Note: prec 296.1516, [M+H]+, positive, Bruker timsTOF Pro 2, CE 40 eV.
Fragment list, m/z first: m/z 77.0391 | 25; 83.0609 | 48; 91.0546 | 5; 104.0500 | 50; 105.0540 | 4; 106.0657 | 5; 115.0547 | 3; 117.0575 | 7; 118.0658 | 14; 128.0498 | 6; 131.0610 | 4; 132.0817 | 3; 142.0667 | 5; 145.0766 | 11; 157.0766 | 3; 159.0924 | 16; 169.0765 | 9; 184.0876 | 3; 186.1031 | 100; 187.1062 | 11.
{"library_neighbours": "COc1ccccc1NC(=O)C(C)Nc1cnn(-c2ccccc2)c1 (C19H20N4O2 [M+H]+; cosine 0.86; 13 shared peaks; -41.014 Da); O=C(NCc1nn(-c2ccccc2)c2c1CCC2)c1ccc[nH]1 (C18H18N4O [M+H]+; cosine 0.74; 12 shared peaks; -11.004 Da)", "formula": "C16H17N5O", "smiles": "CC(Nc1cnn(-c2ccccc2)c1)c1nc(C2CC2)no1"}
